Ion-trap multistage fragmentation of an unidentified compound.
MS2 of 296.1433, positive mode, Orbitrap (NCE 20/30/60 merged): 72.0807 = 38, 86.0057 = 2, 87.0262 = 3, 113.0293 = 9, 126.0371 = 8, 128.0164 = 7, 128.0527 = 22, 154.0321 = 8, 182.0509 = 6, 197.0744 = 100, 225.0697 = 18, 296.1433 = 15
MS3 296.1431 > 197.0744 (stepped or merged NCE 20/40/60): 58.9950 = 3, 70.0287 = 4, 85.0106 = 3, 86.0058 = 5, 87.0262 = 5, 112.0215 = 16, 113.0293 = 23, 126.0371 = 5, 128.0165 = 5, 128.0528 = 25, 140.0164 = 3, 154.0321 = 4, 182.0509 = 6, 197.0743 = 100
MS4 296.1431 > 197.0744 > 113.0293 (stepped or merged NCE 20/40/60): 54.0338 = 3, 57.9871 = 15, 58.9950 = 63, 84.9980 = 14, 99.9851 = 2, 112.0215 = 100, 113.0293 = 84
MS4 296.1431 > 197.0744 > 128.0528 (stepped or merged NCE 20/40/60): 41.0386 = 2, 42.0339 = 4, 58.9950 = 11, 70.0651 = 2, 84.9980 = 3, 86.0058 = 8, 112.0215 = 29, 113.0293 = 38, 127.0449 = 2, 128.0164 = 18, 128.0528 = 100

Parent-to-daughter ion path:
C14H22N3O2S+ -(C5H9NO)-> C9H13N2OS+ -(C4H6NO)-> C5H7NS+
C14H22N3O2S+ -(C5H9NO)-> C9H13N2OS+ -(C3H3NO)-> C6H10NS+
adduct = [M+H]+
formula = C14H21N3O2S
smiles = CC(NC(=O)c1cnc(C(C)C)s1)C(=O)N1CCCC1
name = N-[(2S)-1-oxo-1-(pyrrolidin-1-yl)propan-2-yl]-2-(propan-2-yl)-1,3-thiazole-5-carboxamide
